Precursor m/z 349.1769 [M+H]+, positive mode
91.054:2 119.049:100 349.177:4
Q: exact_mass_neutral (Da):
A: 348.1699
Q: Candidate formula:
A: C19H20N6O
Q: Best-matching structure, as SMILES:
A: Cc1ccccc1C(=O)N1CCN(c2cc(-n3cccn3)ncn2)CC1
Q: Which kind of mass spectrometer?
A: Orbitrap ID-X
Q: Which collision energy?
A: NCE 30%
